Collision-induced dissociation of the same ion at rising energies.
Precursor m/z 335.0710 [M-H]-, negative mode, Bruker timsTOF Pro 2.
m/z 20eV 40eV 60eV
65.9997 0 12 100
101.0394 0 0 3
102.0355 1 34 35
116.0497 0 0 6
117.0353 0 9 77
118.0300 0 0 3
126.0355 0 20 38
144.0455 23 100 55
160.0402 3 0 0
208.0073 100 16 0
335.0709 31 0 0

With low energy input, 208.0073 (C9H6NO3S-) is the prominent product ion; with high energy input, 65.9997 (C3NO-) is.
{"fragments": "208.0073 C9H6NO3S-; 144.0455 C9H6NO-; 126.0355 C9H4N-; 65.9997 C3NO-", "formula": "C15H16N2O5S", "smiles": "O=C(O)C1CCCCN1S(=O)(=O)c1ccccc1-c1ccno1"}
